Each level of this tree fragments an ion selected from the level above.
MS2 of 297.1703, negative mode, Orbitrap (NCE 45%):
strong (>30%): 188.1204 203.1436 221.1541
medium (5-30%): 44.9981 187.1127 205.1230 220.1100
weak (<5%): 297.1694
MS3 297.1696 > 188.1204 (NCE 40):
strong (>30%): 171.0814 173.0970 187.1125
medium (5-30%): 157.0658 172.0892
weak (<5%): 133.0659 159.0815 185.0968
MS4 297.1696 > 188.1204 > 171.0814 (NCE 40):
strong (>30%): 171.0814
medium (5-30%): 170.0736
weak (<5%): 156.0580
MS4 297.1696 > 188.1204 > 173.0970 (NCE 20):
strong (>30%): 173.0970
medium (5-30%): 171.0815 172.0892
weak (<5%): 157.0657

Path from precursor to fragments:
C16H25O5- -(C3H9O4)-> C13H16O- -(CH5)-> C12H11O-
C16H25O5- -(C3H9O4)-> C13H16O- -(CH3)-> C12H13O-
{"adduct": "[M+HCOO]-", "formula": "C15H24O3", "np_class": "Terpenoids / Sesquiterpenoids / Drimane sesquiterpenoids", "smiles": "CC1=CC(=O)C2C(C)(C)CC(O)CC2(C)C1CO", "name": "2alpha,11-dihydroxy-6-oxodrim-7-ene"}
